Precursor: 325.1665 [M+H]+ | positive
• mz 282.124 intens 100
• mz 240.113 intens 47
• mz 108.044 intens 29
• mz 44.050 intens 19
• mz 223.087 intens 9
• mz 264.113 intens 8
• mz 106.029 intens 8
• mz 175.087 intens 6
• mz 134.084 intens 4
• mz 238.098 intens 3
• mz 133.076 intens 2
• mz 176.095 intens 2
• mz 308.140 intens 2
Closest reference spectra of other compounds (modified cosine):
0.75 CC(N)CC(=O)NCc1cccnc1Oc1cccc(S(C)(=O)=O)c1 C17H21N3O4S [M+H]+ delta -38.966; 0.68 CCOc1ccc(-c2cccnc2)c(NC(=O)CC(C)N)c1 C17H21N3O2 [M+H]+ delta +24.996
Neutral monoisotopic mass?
324.1586
Possible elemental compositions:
C13H23F3N4S (-1.0 ppm), C18H20N4O2 (+1.8 ppm), C10H21F5N4O2 (+2.3 ppm), C14H28O6S (-4.4 ppm); 17 CHNOPSFCl formulas within 5 ppm
Give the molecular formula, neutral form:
C18H20N4O2
Key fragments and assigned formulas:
282.124 C16H16N3O2+, 264.113 C16H14N3O+, 240.113 C14H14N3O+, 223.087 C14H11N2O+, 175.087 C10H11N2O+, 108.044 C6H6NO+, 106.029 C6H4NO+, 44.050 C2H6N+
2D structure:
CC(N)CC(=O)Nc1ccc2c(c1)CCN2C(=O)c1cccnc1
Instrument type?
Orbitrap ID-X
Which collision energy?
30% (normalized)
